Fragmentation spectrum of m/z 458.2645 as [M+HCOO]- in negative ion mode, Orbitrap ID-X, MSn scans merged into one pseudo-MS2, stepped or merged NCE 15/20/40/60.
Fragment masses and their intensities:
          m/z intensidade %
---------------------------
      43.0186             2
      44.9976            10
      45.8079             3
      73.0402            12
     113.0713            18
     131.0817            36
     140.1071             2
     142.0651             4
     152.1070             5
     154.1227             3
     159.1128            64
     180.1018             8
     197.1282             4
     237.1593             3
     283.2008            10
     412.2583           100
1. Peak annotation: 412.2583 C24H34N3O3-; 283.2008 C15H27N2O3-; 180.1018 C10H14NO2-; 159.1128 C7H15N2O2-; 152.1070 C9H14NO-
2. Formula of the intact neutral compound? C24H35N3O3
3. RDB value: 9
4. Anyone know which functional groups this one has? amide, benzene ring, indole
5. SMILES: CCOCCCNC(=O)C(Cc1c[nH]c2ccccc12)NC(=O)C1CCC(C)CC1
6. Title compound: N-(3-ETHOXYPROPYL)-3-(1H-INDOL-3-YL)-2-[(4-METHYLCYCLOHEXYL)FORMAMIDO]PROPANAMIDE
